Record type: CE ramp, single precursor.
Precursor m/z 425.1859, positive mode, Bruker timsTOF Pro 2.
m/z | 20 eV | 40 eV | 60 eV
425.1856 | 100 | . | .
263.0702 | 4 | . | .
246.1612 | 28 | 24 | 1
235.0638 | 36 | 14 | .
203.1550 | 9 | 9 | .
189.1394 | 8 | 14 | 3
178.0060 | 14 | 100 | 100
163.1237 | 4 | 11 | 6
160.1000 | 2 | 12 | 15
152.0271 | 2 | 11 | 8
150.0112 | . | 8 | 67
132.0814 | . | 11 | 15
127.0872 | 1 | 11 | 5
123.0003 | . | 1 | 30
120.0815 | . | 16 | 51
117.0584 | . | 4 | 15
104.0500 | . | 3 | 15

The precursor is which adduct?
[M+H]+
Proposed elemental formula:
C22H25ClN6O
Putative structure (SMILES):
CC(CNC(=O)c1cnnn1-c1ccccc1Cl)N1CCN(c2ccccc2)CC1
